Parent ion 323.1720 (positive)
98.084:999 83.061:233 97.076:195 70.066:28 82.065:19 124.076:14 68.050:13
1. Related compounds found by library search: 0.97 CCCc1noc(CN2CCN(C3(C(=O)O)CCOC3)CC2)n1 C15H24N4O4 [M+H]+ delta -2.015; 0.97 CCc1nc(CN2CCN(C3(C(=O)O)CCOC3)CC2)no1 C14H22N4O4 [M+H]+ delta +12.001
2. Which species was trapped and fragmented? [M+H]+
3. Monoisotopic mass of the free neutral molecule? 322.1641
4. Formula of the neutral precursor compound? C15H22N4O4
5. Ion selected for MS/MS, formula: C15H23N4O4+
6. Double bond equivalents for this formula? 7
7. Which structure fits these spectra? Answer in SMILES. O=C(O)C1(N2CCN(Cc3nc(C4CC4)no3)CC2)CCOC1
8. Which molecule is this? 3-{4-[(3-cyclopropyl-1,2,4-oxadiazol-5-yl)methyl]piperazin-1-yl}oxolane-3-carboxylic acid
9. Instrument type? Bruker timsTOF Pro 2
10. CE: 60 eV
11. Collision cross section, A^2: 175.4
